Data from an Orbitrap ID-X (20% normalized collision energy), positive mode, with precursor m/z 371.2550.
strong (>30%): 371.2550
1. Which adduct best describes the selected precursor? [M+H]+
2. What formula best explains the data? C20H30N6O
